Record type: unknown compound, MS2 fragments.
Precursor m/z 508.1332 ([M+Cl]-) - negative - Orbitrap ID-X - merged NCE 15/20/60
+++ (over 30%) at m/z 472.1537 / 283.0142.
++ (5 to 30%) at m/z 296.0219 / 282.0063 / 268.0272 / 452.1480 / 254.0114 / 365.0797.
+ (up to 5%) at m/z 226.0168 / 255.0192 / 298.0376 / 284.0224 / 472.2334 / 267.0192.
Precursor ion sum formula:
C23H25Cl2FN5O3-
Annotate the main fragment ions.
472.1537 C23H24ClFN5O3-, 452.1480 C23H23ClN5O3-, 365.0797 C19H14ClN4O2-, 282.0063 C14H5ClN3O2-
What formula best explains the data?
C23H25ClFN5O3
Substructures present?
amide; methoxy; tertiary amine; aniline nitrogen; benzene ring; piperidine; pyrimidine
Name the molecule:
Sapitinib
Give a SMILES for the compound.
CNC(=O)CN1CCC(Oc2cc3c(Nc4cccc(Cl)c4F)ncnc3cc2OC)CC1
